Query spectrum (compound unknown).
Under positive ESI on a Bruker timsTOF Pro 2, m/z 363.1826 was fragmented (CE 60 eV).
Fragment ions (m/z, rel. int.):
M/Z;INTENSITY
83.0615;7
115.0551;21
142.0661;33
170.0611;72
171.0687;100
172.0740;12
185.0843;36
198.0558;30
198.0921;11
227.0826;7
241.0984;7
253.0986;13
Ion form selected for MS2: [M+H]+. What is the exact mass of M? 362.1743. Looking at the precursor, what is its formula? C21H23N4O2+. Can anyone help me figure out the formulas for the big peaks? 198.0558 C12H8NO2+; 170.0611 C11H8NO+; 142.0661 C10H8N+. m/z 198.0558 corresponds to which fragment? C12H8NO2+. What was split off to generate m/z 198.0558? C9H15N3. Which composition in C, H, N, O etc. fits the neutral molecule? C21H22N4O2. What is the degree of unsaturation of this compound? 13. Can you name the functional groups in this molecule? amide, benzene ring, pyridine, piperidine, pyrazole. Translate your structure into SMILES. Cn1nccc1C1CCCCN1C(=O)c1cccc(Oc2ccncc2)c1.
